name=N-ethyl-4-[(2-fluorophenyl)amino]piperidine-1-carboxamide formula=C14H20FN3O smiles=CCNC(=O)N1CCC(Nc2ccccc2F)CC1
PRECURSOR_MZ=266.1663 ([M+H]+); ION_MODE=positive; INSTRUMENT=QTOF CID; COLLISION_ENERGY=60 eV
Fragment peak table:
major: 122.0409 [C7H5FN+], 136.0566 [C8H7FN+], 95.0295 [C6H4F+], 118.0658, 109.0451 [C7H6F+]
moderate: 110.0532, 135.0486 [C8H6FN+], 84.0814 [C5H10N+]
